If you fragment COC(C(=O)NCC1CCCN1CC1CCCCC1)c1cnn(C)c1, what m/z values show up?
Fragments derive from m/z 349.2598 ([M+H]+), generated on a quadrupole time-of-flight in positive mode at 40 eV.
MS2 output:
tall [above 30% of base peak]: 166.1596. medium [5-30%]: 99.0922; 317.2344. short [below 5%]: 84.0811; 97.1016; 178.1598; 180.1754; 221.1406.
Collision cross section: 185.1
